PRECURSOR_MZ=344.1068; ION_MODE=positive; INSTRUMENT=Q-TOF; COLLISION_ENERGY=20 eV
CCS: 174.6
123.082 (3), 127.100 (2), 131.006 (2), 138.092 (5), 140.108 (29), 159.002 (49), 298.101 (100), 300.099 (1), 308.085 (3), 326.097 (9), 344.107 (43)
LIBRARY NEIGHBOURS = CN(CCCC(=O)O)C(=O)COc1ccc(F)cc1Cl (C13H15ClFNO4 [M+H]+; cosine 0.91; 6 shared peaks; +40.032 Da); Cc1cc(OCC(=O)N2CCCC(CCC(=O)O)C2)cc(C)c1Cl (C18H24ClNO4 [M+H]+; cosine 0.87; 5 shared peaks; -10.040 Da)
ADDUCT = [M+H]+
CANDIDATE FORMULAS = C17H14F5NO (-0.1 ppm), C16H19ClFNO4 (+2.5 ppm), C9H13F4N7O3 (-6.1 ppm); 77 CHNOPSFCl formulas within 10 ppm
FORMULA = C16H19ClFNO4
FRAGMENTS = 326.097 C16H18ClFNO3+; 298.101 C15H18ClFNO2+; 159.002 C7H5ClFO+; 140.108 C8H14NO+
NAME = 3-{1-[2-(2-chloro-4-fluorophenoxy)acetyl]piperidin-2-yl}propanoic acid
SMILES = O=C(O)CCC1CCCCN1C(=O)COc1ccc(F)cc1Cl
